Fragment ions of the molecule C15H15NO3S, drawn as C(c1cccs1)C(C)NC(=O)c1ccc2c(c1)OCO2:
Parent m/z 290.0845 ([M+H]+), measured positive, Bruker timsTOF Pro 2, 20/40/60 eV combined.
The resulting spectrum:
149.0243 100
97.0118 35
125.0428 28
121.0293 17
166.0505 14
192.0662 3
123.0450 3
290.0851 2
Ion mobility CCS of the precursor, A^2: 163.3
